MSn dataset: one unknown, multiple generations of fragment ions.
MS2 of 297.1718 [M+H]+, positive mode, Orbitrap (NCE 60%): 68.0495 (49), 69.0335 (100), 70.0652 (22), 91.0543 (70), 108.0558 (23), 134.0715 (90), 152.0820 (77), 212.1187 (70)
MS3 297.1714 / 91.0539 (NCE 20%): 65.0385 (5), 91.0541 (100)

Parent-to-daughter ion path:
C17H21N4O+, minus C10H14N4O gives C7H7+
1. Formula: C17H20N4O
2. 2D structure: O=C(NC1CCc2nnc(Cc3ccccc3)n2C1)C1CC1
